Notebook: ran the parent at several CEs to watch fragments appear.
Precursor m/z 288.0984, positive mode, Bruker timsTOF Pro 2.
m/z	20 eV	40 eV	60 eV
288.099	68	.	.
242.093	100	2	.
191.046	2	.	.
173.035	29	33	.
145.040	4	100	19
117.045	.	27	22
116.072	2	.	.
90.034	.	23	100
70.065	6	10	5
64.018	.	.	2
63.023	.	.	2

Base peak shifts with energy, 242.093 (C13H12N3O2+) first, then 90.034 (C6H4N+) at the top of the ramp.
1. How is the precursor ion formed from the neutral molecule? [M+H]+
2. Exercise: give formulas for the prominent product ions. 242.093 C13H12N3O2+, 173.035 C9H5N2O2+, 145.040 C8H5N2O+, 117.045 C7H5N2+, 90.034 C6H4N+
3. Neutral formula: C14H13N3O4
4. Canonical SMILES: O=C(O)C1CCCN1C(=O)c1n[nH]c(=O)c2ccccc12
